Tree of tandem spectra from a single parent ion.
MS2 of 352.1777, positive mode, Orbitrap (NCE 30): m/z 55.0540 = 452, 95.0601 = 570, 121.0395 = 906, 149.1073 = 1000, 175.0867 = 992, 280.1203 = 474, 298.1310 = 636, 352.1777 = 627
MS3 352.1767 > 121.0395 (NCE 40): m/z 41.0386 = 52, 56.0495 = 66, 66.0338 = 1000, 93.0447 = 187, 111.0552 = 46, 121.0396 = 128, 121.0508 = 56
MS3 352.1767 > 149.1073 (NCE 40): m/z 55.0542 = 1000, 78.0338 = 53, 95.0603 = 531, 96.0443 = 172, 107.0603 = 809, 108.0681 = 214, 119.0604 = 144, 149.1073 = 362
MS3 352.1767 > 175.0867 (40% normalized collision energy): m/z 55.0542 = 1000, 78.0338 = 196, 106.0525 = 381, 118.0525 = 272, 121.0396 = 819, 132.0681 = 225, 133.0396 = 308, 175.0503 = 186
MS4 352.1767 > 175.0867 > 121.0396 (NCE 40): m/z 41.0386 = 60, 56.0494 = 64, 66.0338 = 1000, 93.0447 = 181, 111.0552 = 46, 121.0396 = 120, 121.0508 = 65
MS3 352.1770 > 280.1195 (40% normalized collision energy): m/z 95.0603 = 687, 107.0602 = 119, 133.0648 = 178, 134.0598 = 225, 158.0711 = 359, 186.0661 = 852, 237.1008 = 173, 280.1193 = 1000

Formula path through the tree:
C19H22N5O2+ -(C13H17N3O)-> C6H5N2O+
C19H22N5O2+ -(C10H9N3O2)-> C9H13N2+
C19H22N5O2+ -(C9H11N3O)-> C10H11N2O+ -(C4H6)-> C6H5N2O+
C19H22N5O2+ -(C4H8O)-> C15H14N5O+
Adduct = [M+H]+
Formula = C19H21N5O2
Smiles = C(=O)(Nc1n[nH]c(-c2ccc(C)o2)c1C)c1ccc(NCC2CC2)nc1
